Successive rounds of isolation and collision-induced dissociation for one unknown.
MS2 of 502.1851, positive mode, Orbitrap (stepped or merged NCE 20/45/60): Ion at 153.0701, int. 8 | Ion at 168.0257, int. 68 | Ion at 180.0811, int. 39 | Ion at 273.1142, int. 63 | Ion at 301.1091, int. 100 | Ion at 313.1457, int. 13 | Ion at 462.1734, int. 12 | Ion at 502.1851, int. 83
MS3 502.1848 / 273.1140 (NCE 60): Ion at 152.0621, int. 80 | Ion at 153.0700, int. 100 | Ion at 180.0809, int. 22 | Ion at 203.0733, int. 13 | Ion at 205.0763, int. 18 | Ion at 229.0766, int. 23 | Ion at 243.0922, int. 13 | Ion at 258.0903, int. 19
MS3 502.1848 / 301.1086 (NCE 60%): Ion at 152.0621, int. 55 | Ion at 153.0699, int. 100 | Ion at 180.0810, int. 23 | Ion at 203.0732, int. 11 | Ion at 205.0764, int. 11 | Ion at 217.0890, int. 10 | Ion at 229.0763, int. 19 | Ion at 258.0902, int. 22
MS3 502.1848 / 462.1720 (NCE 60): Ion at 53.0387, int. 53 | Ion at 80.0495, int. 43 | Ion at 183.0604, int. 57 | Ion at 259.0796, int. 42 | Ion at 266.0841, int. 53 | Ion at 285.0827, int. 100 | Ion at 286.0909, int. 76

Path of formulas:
C28H23F3N5O+, minus C11H10F3NO gives C17H13N4+
C28H23F3N5O+, minus C10H10F3N gives C18H13N4O+
C28H23F3N5O+, minus F2H2 gives C28H21FN5O+
Which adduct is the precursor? [M+H]+
Formula: C28H22F3N5O
Translate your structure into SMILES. C1(n2cc(-c3n[nH]c4cc(-c5cc(C(=O)Nc6cccc(C(F)(F)F)c6)ccc5C)ccc34)cn2)CC1
Give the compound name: FGFR1/DDR2 inhibitor 1
